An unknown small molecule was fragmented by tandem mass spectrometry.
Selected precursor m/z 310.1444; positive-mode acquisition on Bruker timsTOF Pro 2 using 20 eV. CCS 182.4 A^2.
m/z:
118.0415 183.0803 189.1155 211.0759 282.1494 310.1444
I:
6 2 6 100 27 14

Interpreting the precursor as [M+H-NH3]+ gives M = 310.1444 + 16.0193, i.e. 326.1637 Da.
Only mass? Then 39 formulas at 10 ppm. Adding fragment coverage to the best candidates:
C11H24ClFN6O2 +1.1 ppm, 99%
C10H24FN6O3P +1.6 ppm, 100%
C19H22N2O3 +1.9 ppm, 99%
C9H20F2N8O3 +3.2 ppm, 100%
C12H19FN8O2 +6.7 ppm, 81%
Tied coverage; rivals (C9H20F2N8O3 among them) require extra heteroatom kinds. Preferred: C19H22N2O3, +1.9 ppm, RDBE 10.
Given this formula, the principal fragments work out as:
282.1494 C18H20NO2+, loss of carbon monoxide (CO)
211.0759 C14H11O2+, loss of C5H9NO
189.1155 C12H15NO+, loss of C7H5O2
118.0415 C8H6O+, loss of C11H14NO2
Final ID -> CC(C)(CNC(=O)c1ccc(COc2ccccc2)cc1)C(N)=O | C19H22N2O3
